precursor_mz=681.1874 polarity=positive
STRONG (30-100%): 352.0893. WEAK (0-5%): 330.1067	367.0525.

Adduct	[2M+Na]+
Formula	C14H14F3N3O3
Instrument	Bruker timsTOF Pro 2
Collision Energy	20 eV
Ccs	237.9
